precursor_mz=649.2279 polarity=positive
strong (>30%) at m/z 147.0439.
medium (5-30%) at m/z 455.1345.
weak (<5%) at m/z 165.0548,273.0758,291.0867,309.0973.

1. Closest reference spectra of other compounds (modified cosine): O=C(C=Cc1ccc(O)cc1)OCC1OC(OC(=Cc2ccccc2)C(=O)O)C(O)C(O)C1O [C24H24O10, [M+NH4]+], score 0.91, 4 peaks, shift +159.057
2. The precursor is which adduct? [M+H]+
3. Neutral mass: 648.2207
4. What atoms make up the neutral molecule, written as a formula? C35H36O12
5. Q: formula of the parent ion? C35H37O12+
6. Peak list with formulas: 455.1345 C24H23O9+, 165.0548 C9H9O3+, 147.0439 C9H7O2+
7. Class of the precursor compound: Phenylpropanoids and polyketides > Cinnamic acids and derivatives > Hydroxycinnamic acids and derivatives
8. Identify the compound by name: feroxin B
9. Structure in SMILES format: CC1CC(OC2OC(COC(=O)C=Cc3ccc(O)cc3)C(OC(=O)C=Cc3ccc(O)cc3)C(O)C2O)Cc2cc(O)cc(O)c21
10. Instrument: Orbitrap ID-X
11. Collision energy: NCE 15%
